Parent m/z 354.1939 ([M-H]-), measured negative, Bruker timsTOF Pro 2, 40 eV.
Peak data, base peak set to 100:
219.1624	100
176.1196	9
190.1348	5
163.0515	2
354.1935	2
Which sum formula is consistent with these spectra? C19H25N5O2
Propose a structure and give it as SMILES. Oc1c(C)cncc1C(=O)N1CC(c2nc(C(C)C)n[nH]2)C(C2CC2)C1
